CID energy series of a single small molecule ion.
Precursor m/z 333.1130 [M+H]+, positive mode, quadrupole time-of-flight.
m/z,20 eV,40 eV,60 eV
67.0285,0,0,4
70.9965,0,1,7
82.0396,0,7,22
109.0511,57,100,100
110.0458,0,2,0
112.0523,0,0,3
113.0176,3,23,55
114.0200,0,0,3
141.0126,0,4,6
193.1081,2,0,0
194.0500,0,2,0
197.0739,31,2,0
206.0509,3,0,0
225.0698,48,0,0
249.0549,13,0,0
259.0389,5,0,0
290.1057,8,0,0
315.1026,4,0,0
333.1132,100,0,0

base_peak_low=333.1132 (C14H17N6O2S+); base_peak_high=109.0511 (C4H5N4+)
{"fragments": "249.0549 C9H9N6OS+; 197.0739 C9H13N2OS+; 113.0176 C4H5N2S+; 109.0511 C4H5N4+", "formula": "C14H16N6O2S", "smiles": "c1(NC(=O)C(C)(C)C)nc(Cc2nc(-c3c[nH]cn3)no2)cs1"}
